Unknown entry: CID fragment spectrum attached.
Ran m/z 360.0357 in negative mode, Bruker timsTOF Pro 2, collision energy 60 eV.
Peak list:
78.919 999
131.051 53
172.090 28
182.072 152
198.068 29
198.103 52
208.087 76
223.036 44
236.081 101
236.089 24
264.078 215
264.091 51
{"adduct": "[M-H]-", "formula": "C16H16BrN3O2", "smiles": "c1(C(C)(C)C)nc2cc(NC(=O)c3ccc(Br)o3)ccc2[nH]1"}
